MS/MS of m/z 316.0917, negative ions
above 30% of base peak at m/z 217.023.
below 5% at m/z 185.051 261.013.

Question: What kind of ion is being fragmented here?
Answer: [M-H]-
Question: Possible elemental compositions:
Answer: C9H24N3O3PS2 (-2.2 ppm), C16H16FN3OS (-2.6 ppm), C11H25ClNO3PS (+2.7 ppm), C9H21FN3O4PS (+4.8 ppm); 30 CHNOPSFCl formulas within 5 ppm
Question: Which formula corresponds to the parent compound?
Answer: C16H16FN3OS
Question: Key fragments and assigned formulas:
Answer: 217.023 C11H6FN2S-
Question: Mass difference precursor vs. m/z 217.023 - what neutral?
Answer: C5H9NO
Question: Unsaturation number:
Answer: 10
Question: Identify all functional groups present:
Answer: amide; benzene ring; imidazole; thiazole; aryl fluoride
Question: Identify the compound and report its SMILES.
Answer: CC(C)(C)NC(=O)c1csc2nc(-c3ccc(F)cc3)cn12
Question: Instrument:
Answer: Orbitrap ID-X
Question: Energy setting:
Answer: 30% (normalized)
